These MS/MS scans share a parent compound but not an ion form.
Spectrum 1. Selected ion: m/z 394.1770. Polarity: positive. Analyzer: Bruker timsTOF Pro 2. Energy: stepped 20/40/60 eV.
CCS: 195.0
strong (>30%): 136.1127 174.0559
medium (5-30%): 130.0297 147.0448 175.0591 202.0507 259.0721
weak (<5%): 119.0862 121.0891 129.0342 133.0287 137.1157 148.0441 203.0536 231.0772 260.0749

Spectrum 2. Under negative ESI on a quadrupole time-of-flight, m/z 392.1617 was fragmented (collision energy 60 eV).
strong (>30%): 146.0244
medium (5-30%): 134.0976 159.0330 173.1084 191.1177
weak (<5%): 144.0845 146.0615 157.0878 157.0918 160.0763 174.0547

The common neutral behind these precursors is 393.1697 from 394.1770 as [M+H]+, 393.1690 from 392.1617 as [M-H]-.
Which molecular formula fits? C22H23N3O4. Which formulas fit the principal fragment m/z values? from the [M+H]+ precursor, 259.0721 C13H11N2O4+, 202.0507 C11H8NO3+, 174.0559 C10H8NO2+, 136.1127 C9H14N+, 130.0297 C8H4NO+. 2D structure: Cc1cc(C)c(NC(=O)CNC(=O)C(C)N2C(=O)c3ccccc3C2=O)c(C)c1.
